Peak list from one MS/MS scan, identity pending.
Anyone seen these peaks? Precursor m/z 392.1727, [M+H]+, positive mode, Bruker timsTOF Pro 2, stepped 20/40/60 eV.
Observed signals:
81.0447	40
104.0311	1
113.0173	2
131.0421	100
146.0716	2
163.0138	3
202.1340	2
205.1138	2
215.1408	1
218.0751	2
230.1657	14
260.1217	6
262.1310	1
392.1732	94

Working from [M+H]+: M = 392.1727 - 1.0073 = 391.1654 Da.
Taking C19H23F2N5S from the 100 candidates at 10 ppm (+3.1 ppm error, RDBE 10).
Given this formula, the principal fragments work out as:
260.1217 C14H18N3S+, loss of C5H6F2N2
230.1657 C14H20N3+, loss of C5H4F2N2S
163.0138 C5H5F2N2S+, loss of C14H19N3
131.0421 C5H5F2N2+, loss of C14H19N3S
81.0447 C4H5N2+, loss of C15H19F2N3S
Answer: C19H23F2N5S, CCn1c(SCc2nccn2C(F)F)nnc1-c1ccc(C(C)(C)C)cc1
